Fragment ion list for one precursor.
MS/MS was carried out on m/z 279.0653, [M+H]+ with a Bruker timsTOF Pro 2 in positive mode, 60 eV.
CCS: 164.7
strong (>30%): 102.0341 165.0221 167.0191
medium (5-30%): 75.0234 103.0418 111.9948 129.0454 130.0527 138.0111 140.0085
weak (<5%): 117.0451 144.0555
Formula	C12H11ClN4O2
Smiles	COCc1noc(Cc2c[nH]c3nccc(Cl)c23)n1
